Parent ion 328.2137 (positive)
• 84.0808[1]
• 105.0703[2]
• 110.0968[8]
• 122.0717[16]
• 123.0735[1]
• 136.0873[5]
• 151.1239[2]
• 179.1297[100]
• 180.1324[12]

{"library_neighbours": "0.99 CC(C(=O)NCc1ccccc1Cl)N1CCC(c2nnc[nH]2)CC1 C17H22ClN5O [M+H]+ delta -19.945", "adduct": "[M+H]+", "neutral_mass": "327.2059", "formula": "C18H25N5O", "precursor_ion": "C18H26N5O+", "fragments": "179.1297 C9H15N4+; 122.0717 C6H8N3+; 110.0968 C7H12N+", "smiles": "Cc1ccc(CNC(=O)C(C)N2CCC(c3nnc[nH]3)CC2)cc1", "instrument": "Bruker timsTOF Pro 2", "collision_energy": "40 eV", "ccs": "187.1"}
